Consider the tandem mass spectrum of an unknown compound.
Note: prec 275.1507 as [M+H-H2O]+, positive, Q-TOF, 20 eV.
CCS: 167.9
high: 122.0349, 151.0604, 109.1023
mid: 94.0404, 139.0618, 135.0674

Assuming [M+H-H2O]+, subtracting the adduct gives 275.1507 + 17.0033 = 292.1540 Da for the neutral.
Tolerance 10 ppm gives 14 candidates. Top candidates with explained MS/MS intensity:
C14H20N4O3 +1.5 ppm, 100%
C12H25N2O4P -4.1 ppm, 74%
C9H21ClN8O +4.5 ppm, 74%
C8H21N8O2P +5.1 ppm, 100%
C12H19F3N4O +9.9 ppm, 100%
Equal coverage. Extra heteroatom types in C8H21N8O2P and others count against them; C14H20N4O3 stands (+1.5 ppm, RDBE 7).
Going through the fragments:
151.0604 C6H7N4O+, loss of C8H12O
139.0618 C5H7N4O+, loss of C9H12O
135.0674 C6H7N4+, loss of C8H12O2
122.0349 C5H4N3O+, loss of C9H15NO
109.1023 C8H13+, loss of C6H6N4O2
94.0404 C4H4N3+, loss of C10H15NO2
Give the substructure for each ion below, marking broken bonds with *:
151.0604 *CNC(=O)c1nccnc1N
139.0618 *NC(=O)c1nccnc1N
122.0349 *C(=O)c1nccnc1N
109.1023 *CC(*)C1CCCCC1
Correct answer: C1CCCCC1C(CNC(=O)c1nccnc1N)C(=O)O with formula C14H20N4O3
